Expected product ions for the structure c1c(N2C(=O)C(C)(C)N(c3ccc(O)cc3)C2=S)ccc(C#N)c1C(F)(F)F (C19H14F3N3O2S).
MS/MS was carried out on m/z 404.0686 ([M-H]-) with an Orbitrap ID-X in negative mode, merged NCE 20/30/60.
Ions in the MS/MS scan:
high, 30-100% at m/z 210.027.
mid, 5-30% at m/z 57.975	118.029	192.047	334.025	404.066.
low, 0-5% at m/z 133.065.
